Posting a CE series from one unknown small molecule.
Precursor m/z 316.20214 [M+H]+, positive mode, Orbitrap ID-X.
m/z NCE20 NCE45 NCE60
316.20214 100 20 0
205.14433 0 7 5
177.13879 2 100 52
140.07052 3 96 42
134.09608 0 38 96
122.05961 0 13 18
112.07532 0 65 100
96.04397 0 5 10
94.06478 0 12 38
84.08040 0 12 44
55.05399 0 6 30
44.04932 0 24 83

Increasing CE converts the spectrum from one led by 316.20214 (C18H26N3O2+) to one led by 112.07532 (C6H10NO+).
For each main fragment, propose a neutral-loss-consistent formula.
177.13879 C11H17N2+; 140.07052 C7H10NO2+; 134.09608 C9H12N+; 122.05961 C7H8NO+; 112.07532 C6H10NO+; 94.06478 C6H8N+; 84.08040 C5H10N+; 55.05399 C4H7+
Elemental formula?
C18H25N3O2
Please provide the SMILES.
C1(Cc2cccnc2)CCN(C(=O)C2CCN(C)C(=O)C2)CC1
